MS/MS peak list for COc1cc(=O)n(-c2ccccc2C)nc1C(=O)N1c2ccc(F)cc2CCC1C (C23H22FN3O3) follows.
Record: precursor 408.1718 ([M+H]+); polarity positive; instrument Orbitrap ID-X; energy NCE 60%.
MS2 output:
65.038 42
91.054 312 C7H7+
109.065 320
119.060 546
122.040 28 C7H5FN+
136.056 123 C8H7FN+
150.035 999 C8H5FNO+
150.071 53 C9H9FN+
164.051 379 C9H7FNO+
164.087 198 C10H11FN+
192.083 21 C11H11FNO+
